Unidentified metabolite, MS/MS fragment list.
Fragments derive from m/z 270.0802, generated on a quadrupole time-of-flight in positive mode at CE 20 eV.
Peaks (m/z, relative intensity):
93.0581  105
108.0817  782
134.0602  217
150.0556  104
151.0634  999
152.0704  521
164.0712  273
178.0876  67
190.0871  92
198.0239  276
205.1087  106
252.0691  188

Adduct [M+H]+ -> M = 270.0802 - 1.0073 = 269.0729 Da
Formula: C12H15NO4S, +2.8 ppm, RDBE 6 (one of 22 candidates at 10 ppm).
Fragment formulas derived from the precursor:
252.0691 C12H14NO3S+, loss of water (H2O)
198.0239 C8H8NO3S+, loss of C4H8O
152.0704 C8H10NO2+, loss of C4H6O2S
151.0634 C8H9NO2+, loss of C4H7O2S
134.0602 C8H8NO+, loss of C4H8O3S
108.0817 C7H10N+, loss of C5H6O4S
93.0581 C6H7N+, loss of C6H9O4S
Which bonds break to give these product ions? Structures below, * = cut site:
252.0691 *C(=O)c1cc(C)cc(NS(=O)(=O)CCC=C)c1
198.0239 *C(=O)c1cc(C)cc(NS(*)(=O)=O)c1
152.0704 *Nc1cc(C)cc(C(=O)O)c1
151.0634 *Nc1cc(C)cc(C(=O)O)c1
Assigned: 3-(but-3-ene-1-sulfonamido)-5-methylbenzoic acid / C12H15NO4S / S(=O)(=O)(CCC=C)Nc1cc(C)cc(C(=O)O)c1
